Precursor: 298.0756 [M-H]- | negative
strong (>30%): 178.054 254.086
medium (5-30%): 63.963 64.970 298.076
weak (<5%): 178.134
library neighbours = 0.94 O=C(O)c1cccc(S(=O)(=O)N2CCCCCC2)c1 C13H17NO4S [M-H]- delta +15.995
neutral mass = 299.0827
candidate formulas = C9H13F4N5S (+0.3 ppm), C13H17NO5S (+0.4 ppm), C14H13N5OS (-4.0 ppm); 38 CHNOPSFCl formulas within 10 ppm
formula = C13H17NO5S
smiles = CCC1CN(S(=O)(=O)c2cccc(C(=O)O)c2)CCO1
instrument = Bruker timsTOF Pro 2
collision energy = stepped 20/40/60 eV
ccs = 170.3
